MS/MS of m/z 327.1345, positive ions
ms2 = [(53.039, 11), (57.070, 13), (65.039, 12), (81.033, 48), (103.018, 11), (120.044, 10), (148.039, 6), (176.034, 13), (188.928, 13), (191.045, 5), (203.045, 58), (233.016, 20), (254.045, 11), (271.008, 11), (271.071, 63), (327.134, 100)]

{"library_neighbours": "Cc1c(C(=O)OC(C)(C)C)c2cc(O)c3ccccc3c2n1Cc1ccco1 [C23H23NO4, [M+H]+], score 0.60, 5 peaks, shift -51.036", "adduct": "[M+H]+", "formula": "C18H18N2O4", "smiles": "c12cc(C(=O)NCC(C)C)ccc1C(=O)N(Cc1ccco1)C2=O", "instrument": "Orbitrap ID-X, MSn scans merged into one pseudo-MS2", "collision_energy": "stepped or merged NCE 20/30/40/60"}
